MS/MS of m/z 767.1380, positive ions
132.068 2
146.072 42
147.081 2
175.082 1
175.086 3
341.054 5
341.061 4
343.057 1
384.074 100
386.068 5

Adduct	[2M+H]+
Formula	C15H12F3N5O2S
Fragments	384.074 C15H13F3N5O2S+
Groups	aniline nitrogen; sulfonamide; benzene ring; trifluoromethyl
Smiles	Cc1nnnn1-c1cccc(NS(=O)(=O)c2ccccc2C(F)(F)F)c1
Name	N-[3-(5-methyl-1H-1,2,3,4-tetrazol-1-yl)phenyl]-2-(trifluoromethyl)benzene-1-sulfonamide
Instrument	Bruker timsTOF Pro 2
Collision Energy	20/40/60 eV combined
Ccs	266.4
